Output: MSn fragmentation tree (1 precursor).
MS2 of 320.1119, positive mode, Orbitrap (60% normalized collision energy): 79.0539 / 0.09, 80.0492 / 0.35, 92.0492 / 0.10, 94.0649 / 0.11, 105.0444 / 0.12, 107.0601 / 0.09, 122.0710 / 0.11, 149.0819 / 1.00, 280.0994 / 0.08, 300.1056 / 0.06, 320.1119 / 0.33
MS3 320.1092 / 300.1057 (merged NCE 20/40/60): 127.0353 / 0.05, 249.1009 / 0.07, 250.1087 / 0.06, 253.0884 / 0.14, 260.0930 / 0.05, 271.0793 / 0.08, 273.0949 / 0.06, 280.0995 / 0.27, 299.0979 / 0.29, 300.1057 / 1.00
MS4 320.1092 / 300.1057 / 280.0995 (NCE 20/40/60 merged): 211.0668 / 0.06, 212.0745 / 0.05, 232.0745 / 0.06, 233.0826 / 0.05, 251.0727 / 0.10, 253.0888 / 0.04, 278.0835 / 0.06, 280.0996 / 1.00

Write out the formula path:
C15H13F3N5+, minus FH gives C15H12F2N5+, minus FH gives C15H11FN5+
Adduct	[M+H]+
Formula	C15H12F3N5
Smiles	FC(F)(F)c1cccc(Nc2c3c(nc4ncnn24)CCC3)c1
Name	N-(3-(trifluoromethyl)phenyl)-6,7-dihydro-5H-cyclopenta(d)(1,2,4)triazolo(1,5-a)pyrimidin-8-amine
